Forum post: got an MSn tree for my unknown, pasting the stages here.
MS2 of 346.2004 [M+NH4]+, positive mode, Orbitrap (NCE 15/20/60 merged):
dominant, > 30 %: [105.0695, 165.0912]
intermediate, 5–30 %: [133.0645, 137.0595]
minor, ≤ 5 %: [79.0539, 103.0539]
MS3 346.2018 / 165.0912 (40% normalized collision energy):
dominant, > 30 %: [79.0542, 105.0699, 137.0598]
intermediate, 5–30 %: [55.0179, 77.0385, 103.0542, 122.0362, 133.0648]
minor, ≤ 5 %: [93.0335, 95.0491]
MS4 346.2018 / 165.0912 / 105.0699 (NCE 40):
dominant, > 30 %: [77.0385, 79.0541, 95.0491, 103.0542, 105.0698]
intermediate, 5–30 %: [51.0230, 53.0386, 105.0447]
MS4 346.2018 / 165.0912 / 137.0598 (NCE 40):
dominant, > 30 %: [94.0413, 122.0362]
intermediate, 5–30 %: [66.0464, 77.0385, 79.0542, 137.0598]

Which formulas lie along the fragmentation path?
C20H28NO4+, minus C10H15NO2 gives C10H13O2+, minus C2H4O2 gives C8H9+
C20H28NO4+, minus C10H15NO2 gives C10H13O2+, minus C2H4 gives C8H9O2+
Formula: C20H24O4
Name: 2-methoxy-4-{2-[2-methoxy-4-(prop-2-en-1-yl)phenoxy]propyl}phenol
Smiles: C=CCc1ccc(OC(C)Cc2ccc(O)c(OC)c2)c(OC)c1
